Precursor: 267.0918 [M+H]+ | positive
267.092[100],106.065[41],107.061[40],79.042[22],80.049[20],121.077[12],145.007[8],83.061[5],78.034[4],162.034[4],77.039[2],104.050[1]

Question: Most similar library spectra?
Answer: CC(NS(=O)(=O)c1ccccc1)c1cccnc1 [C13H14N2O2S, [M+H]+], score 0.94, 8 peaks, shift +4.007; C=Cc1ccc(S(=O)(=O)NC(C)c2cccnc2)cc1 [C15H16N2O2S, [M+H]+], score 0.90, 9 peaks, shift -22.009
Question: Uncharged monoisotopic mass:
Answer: 266.0837
Question: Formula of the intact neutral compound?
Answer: C11H14N4O2S
Question: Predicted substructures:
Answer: sulfonamide; pyridine; pyrazole
Question: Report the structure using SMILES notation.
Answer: CC(NS(=O)(=O)c1cnn(C)c1)c1cccnc1
Question: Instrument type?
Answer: Bruker timsTOF Pro 2
Question: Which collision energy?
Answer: 20/40/60 eV combined
Question: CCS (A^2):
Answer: 161.6
